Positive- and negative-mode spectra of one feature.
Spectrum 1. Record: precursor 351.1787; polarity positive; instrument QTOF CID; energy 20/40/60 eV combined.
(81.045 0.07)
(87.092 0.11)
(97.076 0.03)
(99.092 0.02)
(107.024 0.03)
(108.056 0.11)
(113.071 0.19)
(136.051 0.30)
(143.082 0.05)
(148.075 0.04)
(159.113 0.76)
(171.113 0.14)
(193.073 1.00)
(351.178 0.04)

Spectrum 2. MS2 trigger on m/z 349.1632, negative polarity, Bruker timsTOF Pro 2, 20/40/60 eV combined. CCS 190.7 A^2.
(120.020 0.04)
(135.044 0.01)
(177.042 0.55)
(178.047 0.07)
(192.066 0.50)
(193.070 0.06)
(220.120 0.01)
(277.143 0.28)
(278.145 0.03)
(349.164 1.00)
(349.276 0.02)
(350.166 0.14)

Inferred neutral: 350.1714 from 351.1787 as [M+H]+; 350.1705 from 349.1632 as [M-H]-
{"formula": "C15H22N6O4", "fragments": "from the [M-H]- precursor, 277.143 C12H17N6O2-, 177.042 C7H5N4O2-", "smiles": "CCOC(=O)N1CCN(Cc2nc3c([nH]2)c(=O)n(C)c(=O)n3C)CC1"}
